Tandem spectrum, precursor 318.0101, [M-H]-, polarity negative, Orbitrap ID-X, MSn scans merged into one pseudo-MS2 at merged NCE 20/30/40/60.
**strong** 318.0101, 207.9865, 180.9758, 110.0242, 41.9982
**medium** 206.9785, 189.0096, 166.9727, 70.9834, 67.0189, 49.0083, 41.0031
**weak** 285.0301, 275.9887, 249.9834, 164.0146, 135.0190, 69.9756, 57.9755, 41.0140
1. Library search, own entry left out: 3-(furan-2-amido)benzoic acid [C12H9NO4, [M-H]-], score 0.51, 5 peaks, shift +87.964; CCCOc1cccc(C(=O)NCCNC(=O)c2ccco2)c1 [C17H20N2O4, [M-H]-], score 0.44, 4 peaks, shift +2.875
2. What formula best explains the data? C14H10ClN3O2S
3. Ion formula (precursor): C14H9ClN3O2S-
4. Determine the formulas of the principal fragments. 206.9785 C9H4ClN2S-, 110.0242 C5H4NO2-, 67.0189 C4H3O-, 49.0083 C4H-, 41.9982 CNO-
5. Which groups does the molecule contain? amide; benzene ring; furan; thiazole; aryl chloride
6. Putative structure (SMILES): O=C(NNc1nc(-c2ccc(Cl)cc2)cs1)c1ccco1
